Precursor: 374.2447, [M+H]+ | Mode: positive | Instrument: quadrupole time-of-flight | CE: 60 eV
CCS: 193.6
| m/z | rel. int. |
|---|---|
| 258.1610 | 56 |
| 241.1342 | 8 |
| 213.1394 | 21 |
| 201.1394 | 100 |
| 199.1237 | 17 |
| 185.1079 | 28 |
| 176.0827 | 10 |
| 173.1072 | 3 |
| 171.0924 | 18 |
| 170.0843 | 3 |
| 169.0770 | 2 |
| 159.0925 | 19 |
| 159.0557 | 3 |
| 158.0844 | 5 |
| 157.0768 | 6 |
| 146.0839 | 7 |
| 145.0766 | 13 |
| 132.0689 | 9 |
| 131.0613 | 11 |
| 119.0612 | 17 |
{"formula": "C21H31N3O3", "smiles": "COCC(C)(CCO)NC(=O)Cn1c(C2CCCCC2)nc2ccccc21"}
